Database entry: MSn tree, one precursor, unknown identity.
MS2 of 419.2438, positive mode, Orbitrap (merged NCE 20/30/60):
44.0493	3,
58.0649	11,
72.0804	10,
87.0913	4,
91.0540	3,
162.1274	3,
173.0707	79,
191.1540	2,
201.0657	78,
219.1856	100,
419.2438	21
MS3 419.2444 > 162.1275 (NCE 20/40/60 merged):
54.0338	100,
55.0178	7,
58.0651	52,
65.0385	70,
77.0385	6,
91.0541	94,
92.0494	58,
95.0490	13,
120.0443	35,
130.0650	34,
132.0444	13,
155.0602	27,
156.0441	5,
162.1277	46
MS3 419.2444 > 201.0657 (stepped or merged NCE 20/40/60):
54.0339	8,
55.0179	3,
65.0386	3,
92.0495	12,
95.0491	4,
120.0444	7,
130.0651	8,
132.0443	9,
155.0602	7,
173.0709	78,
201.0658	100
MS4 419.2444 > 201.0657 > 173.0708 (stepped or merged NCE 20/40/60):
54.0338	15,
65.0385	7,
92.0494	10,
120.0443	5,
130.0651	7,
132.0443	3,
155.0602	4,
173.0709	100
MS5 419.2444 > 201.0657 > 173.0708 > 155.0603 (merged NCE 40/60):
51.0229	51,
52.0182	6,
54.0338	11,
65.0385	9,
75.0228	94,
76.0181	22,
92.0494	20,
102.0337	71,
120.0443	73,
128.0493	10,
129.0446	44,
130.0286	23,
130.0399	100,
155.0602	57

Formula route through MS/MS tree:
C25H31N4O2+ -(C14H15N3O2)-> C11H16N+
C25H31N4O2+ -(C14H22N2)-> C11H9N2O2+ -(CO)-> C10H9N2O+ -(H2O)-> C10H7N2+
What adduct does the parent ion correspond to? [M+H]+. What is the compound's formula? C25H30N4O2. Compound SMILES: C1CN(C(=O)CCc2nc3ccccc3c(=O)[nH]2)CCCN1CCCc1ccccc1.
